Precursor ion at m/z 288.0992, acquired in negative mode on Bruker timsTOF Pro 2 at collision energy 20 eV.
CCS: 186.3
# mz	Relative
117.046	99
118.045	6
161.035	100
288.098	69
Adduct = [M-H]-
Neutral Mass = 289.1063
Formula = C14H15N3O4
Smiles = O=C(O)CC1CN(C(=O)c2cnn3ccccc23)CCO1
Name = 2-(4-{pyrazolo[1,5-a]pyridine-3-carbonyl}morpholin-2-yl)acetic acid
